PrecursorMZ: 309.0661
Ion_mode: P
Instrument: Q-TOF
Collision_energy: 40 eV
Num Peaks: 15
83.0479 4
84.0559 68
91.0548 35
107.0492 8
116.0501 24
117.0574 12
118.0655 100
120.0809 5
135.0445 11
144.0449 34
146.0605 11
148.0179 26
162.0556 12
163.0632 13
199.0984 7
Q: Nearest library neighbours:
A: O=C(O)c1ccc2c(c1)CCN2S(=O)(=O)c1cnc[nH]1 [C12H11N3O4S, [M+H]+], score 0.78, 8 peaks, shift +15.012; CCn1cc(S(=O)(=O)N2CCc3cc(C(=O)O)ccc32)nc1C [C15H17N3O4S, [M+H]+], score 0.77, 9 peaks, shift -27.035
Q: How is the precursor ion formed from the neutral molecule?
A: [M+H]+
Q: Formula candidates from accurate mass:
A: C12H9F5N2O2 (+1.3 ppm), C9H10F6N2O3 (-2.4 ppm), C12H12N4O4S (+2.9 ppm), C14H19Cl2FS (+6.4 ppm), C15H14FO4P (-8.3 ppm); 75 CHNOPSFCl formulas within 10 ppm
Q: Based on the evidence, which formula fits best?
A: C12H12N4O4S
Q: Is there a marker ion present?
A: 91.0548 = benzyl/tropylium
Q: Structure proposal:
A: Cn1nncc1S(=O)(=O)N1CCc2cc(C(=O)O)ccc21
